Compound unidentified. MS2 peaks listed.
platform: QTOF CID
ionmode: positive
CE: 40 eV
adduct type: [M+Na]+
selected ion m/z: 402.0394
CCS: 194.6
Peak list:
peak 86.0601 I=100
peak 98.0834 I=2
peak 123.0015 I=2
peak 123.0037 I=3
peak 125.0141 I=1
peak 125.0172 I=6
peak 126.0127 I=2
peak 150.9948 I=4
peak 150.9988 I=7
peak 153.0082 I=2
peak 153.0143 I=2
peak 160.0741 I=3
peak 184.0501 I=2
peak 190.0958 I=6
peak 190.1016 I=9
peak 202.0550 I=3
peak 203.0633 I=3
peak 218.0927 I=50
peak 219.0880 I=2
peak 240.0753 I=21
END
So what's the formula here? C17H15Cl2N3O3. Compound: 4-[2-(2,3-dichlorophenoxy)propanoyl]-8-methyl-1H,2H,3H,4H-pyrido[2,3-b]pyrazin-2-one. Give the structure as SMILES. Cc1ccnc2c1NC(=O)CN2C(=O)C(C)Oc1cccc(Cl)c1Cl.
